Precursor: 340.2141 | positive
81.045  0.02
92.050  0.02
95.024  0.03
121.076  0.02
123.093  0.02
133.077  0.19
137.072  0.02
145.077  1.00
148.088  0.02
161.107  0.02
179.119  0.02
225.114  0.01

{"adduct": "[M+H]+", "formula": "C19H25N5O", "precursor_ion": "C19H26N5O+", "fragments": "145.077 C9H9N2+, 133.077 C8H9N2+", "smiles": "CC(C)n1nccc1C1OCCC1NCc1nc2ccccc2n1C", "instrument": "Bruker timsTOF Pro 2", "collision_energy": "40 eV", "ccs": "176.6"}
